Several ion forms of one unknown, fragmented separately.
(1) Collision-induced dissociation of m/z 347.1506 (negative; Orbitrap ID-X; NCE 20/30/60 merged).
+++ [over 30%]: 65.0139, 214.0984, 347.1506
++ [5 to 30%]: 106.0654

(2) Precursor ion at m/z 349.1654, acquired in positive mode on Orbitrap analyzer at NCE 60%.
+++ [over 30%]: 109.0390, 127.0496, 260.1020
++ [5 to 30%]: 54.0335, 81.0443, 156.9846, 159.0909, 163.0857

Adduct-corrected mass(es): 348.1579 from 347.1506 as [M-H]-; 348.1581 from 349.1654 as [M+H]+.
Question: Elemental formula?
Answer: C20H20N4O2
Question: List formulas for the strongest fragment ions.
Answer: from the [M+H]+ precursor, 109.0390 C5H5N2O+, 81.0443 C4H5N2+
Question: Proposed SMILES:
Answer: Cc1ccc(NC(=O)c2cc(C(=O)Nc3ccc(C)cc3)n(C)n2)cc1
